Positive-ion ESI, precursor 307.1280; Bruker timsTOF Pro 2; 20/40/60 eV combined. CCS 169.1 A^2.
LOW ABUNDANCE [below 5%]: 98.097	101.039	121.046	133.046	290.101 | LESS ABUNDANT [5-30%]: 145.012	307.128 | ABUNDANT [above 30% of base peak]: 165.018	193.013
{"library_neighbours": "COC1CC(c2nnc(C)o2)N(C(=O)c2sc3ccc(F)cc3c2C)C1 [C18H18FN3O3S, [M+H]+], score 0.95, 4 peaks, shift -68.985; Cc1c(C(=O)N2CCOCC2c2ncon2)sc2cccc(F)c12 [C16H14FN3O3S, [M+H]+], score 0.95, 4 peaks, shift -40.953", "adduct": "[M+H]+", "candidate_formulas": "C16H19FN2OS (+1.7 ppm), C7H20ClFN6O4 (-3.7 ppm), C13H23FN2OS2 (-9.3 ppm); 40 CHNOPSFCl formulas within 10 ppm", "formula": "C16H19FN2OS", "groups": "amide, primary amine, benzene ring, piperidine, thiophene, aryl fluoride", "smiles": "Cc1c(C(=O)N2CCC(N)CC2C)sc2cccc(F)c12"}
